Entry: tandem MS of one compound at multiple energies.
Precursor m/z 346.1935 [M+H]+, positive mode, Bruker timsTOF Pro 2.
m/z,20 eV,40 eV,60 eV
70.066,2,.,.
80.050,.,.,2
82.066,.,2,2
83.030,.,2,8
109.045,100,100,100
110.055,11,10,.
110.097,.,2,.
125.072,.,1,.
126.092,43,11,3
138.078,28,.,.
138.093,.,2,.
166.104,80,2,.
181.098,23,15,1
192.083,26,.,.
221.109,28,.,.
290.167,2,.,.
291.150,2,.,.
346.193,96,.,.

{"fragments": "221.109 C12H14FN2O+, 192.083 C11H11FNO+, 181.098 C9H13N2O2+, 166.104 C10H13FN+, 138.078 C7H10N2O+, 126.092 C7H12NO+, 110.055 C7H7F+, 109.045 C7H6F+", "formula": "C19H24FN3O2", "smiles": "CCc1noc(CC)c1CNC(=O)N(Cc1ccccc1F)C1CC1", "name": "1-cyclopropyl-3-[(3,5-diethyl-1,2-oxazol-4-yl)methyl]-1-[(2-fluorophenyl)methyl]urea"}
